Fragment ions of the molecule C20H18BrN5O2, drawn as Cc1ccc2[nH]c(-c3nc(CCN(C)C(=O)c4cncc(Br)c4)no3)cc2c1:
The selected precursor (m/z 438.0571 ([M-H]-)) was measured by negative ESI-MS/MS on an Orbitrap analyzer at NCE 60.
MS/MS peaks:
# ++ (5-30%)
41.9982, 130.0659, 154.0532, 155.0611, 155.9450, 156.0326, 171.0560
# +++ (30-100%)
78.9185
